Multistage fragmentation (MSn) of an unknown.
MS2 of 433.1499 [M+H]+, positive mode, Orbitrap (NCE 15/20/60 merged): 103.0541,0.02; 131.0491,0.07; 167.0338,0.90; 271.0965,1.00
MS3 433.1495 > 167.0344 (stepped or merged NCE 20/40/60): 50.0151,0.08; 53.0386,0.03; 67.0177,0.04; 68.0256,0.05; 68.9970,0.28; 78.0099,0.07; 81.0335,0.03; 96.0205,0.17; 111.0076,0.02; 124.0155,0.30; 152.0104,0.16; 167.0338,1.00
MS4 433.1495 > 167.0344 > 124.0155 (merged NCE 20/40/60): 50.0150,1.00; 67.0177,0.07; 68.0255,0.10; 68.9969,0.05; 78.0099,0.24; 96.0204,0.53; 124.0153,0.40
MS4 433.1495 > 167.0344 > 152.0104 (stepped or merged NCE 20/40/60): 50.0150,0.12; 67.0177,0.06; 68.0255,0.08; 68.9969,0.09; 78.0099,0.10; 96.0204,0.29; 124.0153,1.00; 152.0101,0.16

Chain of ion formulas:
C22H25O9+ -(C14H18O5)-> C8H7O4+ -(C2H3O)-> C6H4O3+
C22H25O9+ -(C14H18O5)-> C8H7O4+ -(CH3)-> C7H4O4+
{"formula": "C22H24O9", "name": "5-MethoxyPinocembroside", "smiles": "COc1cc(OC2OC(CO)C(O)C(O)C2O)cc2c1C(=O)CC(c1ccccc1)O2"}
